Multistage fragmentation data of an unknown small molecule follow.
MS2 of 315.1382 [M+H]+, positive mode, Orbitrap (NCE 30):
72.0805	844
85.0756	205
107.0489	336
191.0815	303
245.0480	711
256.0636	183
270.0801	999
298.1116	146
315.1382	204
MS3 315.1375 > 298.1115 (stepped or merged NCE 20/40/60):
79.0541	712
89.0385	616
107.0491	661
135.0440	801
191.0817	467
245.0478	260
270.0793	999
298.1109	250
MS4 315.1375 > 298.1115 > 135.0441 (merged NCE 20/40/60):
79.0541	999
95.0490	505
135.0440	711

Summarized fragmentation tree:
C14H23N2O4S+ -(H3N)-> C14H20NO4S+ -(C6H13NO2S)-> C8H7O2+
Formula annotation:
C14H22N2O4S
Report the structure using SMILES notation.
CCOC(=O)Cc1cccc(S(=O)(=O)NC(C)CCN)c1
